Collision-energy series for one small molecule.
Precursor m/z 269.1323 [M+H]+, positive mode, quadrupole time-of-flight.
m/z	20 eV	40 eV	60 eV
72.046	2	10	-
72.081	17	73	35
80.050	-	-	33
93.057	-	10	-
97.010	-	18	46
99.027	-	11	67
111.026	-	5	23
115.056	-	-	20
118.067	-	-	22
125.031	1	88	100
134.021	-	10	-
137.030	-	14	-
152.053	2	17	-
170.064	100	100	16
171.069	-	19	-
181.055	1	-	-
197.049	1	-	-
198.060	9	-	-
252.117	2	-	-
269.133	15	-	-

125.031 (C6H7NS+) becomes the base peak at high energy, while 170.064 (C8H12NOS+) holds that role at low energy.
Q: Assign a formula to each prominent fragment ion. 170.064 C8H12NOS+, 152.053 C8H10NS+, 137.030 C7H7NS+, 134.021 C8H6S+, 125.031 C6H7NS+, 111.026 C6H7S+, 99.027 C5H7S+, 97.010 C5H5S+
Write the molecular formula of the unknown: C13H20N2O2S
Proposed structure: CC(C)C(N)C(=O)N1CCOC(c2cccs2)C1
